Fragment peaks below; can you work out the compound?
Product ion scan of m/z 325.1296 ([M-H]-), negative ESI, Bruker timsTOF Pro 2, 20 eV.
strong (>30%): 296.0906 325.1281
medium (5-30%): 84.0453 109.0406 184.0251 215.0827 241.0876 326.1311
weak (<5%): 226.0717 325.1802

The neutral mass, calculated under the [M-H]- assumption, is 325.1296 + 1.0073 = 326.1369 Da.
Note: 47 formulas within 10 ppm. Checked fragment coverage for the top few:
C14H22ClF3N2O -1.2 ppm, 87%
C10H15FN10O2 +1.6 ppm, 87%
C10H23FN6OS2 +3.1 ppm, 87%
C17H18N4O3 -3.1 ppm, 90%
C10H18N10OS -5.2 ppm, 84%
Formula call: C17H18N4O3 | -3.1 ppm | RDBE 11
Explaining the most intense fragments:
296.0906 C15H12N4O3-, loss of C2H5
215.0827 C12H11N2O2-, loss of C5H6N2O
109.0406 C5H5N2O-, loss of C12H12N2O2
Assigned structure c1c(OCC)ccc2cc(C(=O)NCc3nnc(C4CC4)o3)[nH]c12; molecular formula C17H18N4O3.
